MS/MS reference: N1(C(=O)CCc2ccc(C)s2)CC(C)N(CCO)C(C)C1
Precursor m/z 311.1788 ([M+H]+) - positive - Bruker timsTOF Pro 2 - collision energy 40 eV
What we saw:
#mass/charge, Intensity
84.0810, 4
98.0965, 7
102.0916, 15
111.0266, 100
159.1497, 11
250.1267, 6
254.1205, 4
Collision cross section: 168.5
